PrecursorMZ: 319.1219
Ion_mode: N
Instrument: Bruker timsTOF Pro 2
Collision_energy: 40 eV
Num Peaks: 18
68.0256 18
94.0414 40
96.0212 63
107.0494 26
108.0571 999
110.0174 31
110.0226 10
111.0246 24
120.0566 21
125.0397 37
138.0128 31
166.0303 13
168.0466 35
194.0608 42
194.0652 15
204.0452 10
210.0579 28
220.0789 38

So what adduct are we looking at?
[M-H]-
Neutral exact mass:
320.1285
Molecular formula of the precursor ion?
C15H16FN4O3-
Can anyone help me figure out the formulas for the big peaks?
220.0789 C12H11FNO2-; 168.0466 C8H7FNO2-; 108.0571 C5H6N3-; 94.0414 C4H4N3-
Q: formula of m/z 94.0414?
C4H4N3-
Which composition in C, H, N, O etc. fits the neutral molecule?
C15H17FN4O3
Proposed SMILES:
COc1ccc(C(=O)NCC2CCC(c3ncn[nH]3)O2)cc1F
